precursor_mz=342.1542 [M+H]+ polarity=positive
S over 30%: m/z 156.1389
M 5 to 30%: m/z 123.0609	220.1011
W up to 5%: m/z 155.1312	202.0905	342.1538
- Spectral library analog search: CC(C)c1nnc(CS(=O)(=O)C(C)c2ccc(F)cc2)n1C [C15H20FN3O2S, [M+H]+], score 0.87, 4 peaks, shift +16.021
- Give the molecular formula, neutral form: C17H24FNO3S
- Main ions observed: 220.1011 C9H18NO3S+; 156.1389 C9H18NO+; 123.0609 C8H8F+
- SMILES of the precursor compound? CC1CCCC(C)N1C(=O)CS(=O)(=O)C(C)c1cccc(F)c1
- Which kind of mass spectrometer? Bruker timsTOF Pro 2
- CE: 20 eV
- Collision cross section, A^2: 173.2
